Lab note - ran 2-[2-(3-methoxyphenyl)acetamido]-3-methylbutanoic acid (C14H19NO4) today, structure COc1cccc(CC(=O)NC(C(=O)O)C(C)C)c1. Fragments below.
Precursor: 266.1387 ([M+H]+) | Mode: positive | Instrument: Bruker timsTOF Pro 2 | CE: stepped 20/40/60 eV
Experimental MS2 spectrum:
ABUNDANT, above 30% of base peak: 72.0811 / 121.0650. LESS ABUNDANT, 5-30%: 77.0386 / 78.0464 / 91.0547 / 118.0868 / 220.1334. LOW ABUNDANCE, below 5%: 106.0421.
